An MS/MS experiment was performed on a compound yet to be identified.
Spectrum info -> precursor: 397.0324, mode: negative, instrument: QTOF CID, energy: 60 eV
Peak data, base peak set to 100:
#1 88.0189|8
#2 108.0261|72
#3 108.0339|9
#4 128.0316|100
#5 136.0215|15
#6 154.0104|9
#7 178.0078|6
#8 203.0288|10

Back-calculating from [M-H]-, 397.0324 + 1.0073 yields a neutral mass of 398.0397 Da.
Taking C18H14Cl2F2N2O2 from the 252 candidates at 10 ppm (-0.9 ppm error, RDBE 11).
Fragment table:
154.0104 C7H2F2NO-, loss of C11H11Cl2NO
128.0316 C6H4F2N-, loss of C12H9Cl2NO2
88.0189 C6H2N-, loss of C12H11Cl2F2NO2
Cleaved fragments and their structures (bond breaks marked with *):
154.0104 *C(=O)Nc1cc(F)ccc1F
128.0316 *Nc1cc(F)ccc1F
Taken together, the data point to 1-(2,5-dichlorobenzoyl)-N-(2,5-difluorophenyl)pyrrolidine-2-carboxamide (C18H14Cl2F2N2O2; O=C(Nc1cc(F)ccc1F)C1CCCN1C(=O)c1cc(Cl)ccc1Cl).
Exact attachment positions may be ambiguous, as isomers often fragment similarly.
